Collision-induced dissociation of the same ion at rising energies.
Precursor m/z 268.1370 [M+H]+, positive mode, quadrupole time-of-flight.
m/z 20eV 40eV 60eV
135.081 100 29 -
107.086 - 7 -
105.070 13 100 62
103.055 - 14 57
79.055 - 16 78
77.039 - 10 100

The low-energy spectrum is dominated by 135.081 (C9H11O+), the high-energy spectrum by 77.039 (C6H5+).
FRAGMENTS	135.081 C9H11O+, 105.070 C8H9+, 103.055 C8H7+, 79.055 C6H7+, 77.039 C6H5+
FORMULA	C14H21NO2S
SMILES	COc1ccc(C)cc1CSCC(=O)NC(C)C
